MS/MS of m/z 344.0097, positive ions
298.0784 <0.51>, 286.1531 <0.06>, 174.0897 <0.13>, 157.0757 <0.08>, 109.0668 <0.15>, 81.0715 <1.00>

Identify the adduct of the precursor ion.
[M+H-NH3]+
Neutral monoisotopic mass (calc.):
360.0285
Which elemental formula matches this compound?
C14H15BrF2N2O2
In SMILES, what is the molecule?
O=C(N)C1CCCCC1NC(=O)c1cc(F)c(F)cc1Br
MS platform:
Bruker timsTOF Pro 2
Which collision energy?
20/40/60 eV combined
CCS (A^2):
167.3
